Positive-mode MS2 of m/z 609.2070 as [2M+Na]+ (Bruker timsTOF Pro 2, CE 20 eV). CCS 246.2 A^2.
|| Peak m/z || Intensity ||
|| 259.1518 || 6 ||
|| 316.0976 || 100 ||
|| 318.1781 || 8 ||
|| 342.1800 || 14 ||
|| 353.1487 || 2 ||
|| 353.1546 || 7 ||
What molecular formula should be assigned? C15H19NO3S
Formula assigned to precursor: C30H38N2NaO6S2+
Major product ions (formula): 316.0976 C15H19NNaO3S+
